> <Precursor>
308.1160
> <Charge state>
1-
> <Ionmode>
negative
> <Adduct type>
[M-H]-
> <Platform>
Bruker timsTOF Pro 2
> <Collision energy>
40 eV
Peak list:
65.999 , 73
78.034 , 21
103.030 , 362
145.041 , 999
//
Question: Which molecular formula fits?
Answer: C16H15N5O2
Question: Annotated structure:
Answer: O=C(c1cc(-c2cccnc2)on1)N1CCCC1c1ncc[nH]1
Question: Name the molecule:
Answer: 3-{3-[2-(1H-imidazol-2-yl)pyrrolidine-1-carbonyl]-1,2-oxazol-5-yl}pyridine
